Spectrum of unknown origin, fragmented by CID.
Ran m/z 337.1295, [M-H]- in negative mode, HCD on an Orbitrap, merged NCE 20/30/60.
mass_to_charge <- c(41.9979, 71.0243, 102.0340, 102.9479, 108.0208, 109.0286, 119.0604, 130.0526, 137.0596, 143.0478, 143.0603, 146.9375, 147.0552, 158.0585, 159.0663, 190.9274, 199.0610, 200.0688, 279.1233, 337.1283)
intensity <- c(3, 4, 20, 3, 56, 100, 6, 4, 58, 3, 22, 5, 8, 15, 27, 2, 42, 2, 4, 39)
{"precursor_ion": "C18H17N4O3-", "diagnostic_ions": "41.9979 = cyanate", "formula": "C18H18N4O3", "rdbe": "12", "groups": "amide; benzene ring", "smiles": "CCOc1ccccc1OCC(=O)NN=C1N=C(N)c2ccccc21"}
